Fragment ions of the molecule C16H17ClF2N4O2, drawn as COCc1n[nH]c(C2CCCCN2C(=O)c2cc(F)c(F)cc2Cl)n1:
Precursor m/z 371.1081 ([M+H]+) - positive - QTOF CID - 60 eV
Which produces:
95.061/21 96.985/35 112.012/23 135.093/31 136.075/34 146.981/336 164.106/60 174.978/999
